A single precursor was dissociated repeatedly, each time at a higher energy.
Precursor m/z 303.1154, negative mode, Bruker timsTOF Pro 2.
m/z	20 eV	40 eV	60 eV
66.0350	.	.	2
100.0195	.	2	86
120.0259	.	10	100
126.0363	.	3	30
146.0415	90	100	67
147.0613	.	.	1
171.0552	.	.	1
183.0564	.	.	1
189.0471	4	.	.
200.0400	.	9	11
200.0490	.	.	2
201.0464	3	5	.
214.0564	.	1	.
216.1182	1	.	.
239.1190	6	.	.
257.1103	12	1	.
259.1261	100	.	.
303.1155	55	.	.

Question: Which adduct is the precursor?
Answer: [M-H]-
Question: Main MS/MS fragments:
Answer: 259.1261 C15H16FN2O-; 257.1103 C15H14FN2O-; 200.0400 C11H5FN2O-; 146.0415 C9H5FN-
Question: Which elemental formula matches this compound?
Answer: C16H17FN2O3
Question: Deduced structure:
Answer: CC(C)CC(NC(=O)c1ccc(F)c2ccncc12)C(=O)O
